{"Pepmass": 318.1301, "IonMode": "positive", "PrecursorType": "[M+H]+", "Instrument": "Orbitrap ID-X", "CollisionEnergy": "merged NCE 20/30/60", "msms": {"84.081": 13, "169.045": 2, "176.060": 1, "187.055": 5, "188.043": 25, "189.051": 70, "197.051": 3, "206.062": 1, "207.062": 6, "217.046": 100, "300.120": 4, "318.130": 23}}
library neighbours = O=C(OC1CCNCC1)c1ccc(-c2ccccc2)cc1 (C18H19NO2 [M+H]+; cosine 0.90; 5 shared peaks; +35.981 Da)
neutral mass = 317.1227
candidate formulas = C18H17F2NO2 (+0.3 ppm), C10H19ClF3N5O (-0.6 ppm), C12H19N3O7 (+1.7 ppm), C21H19NS (-3.1 ppm), C10H24NO8P (-3.6 ppm); 25 CHNOPSFCl formulas within 5 ppm
formula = C18H17F2NO2
fragments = 300.120 C18H16F2NO+; 217.046 C13H7F2O+; 189.051 C12H7F2+; 188.043 C12H6F2+; 84.081 C5H10N+
groups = amide, alcohol, benzene ring, piperidine, aryl fluoride
smiles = O=C(c1cccc(-c2c(F)cccc2F)c1)N1CCCC(O)C1
